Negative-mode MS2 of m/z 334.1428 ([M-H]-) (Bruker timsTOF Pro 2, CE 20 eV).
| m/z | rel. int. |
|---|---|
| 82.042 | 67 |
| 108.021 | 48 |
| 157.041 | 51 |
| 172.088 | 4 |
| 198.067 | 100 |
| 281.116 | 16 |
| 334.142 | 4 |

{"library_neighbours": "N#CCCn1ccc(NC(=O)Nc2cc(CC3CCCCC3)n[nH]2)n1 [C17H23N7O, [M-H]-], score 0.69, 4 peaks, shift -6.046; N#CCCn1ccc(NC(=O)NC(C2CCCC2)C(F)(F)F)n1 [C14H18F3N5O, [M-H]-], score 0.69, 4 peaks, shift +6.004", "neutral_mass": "335.1495", "formula": "C17H17N7O", "fragments": "281.116 C14H13N6O-; 198.067 C11H8N3O-; 172.088 C10H10N3-; 108.021 C4H2N3O-; 82.042 C3H4N3-", "name": "1-[1-(2-cyanoethyl)-1H-pyrazol-3-yl]-3-(3-methyl-1-phenyl-1H-pyrazol-4-yl)urea", "smiles": "c1(C)nn(-c2ccccc2)cc1NC(=O)Nc1ccn(CCC#N)n1"}
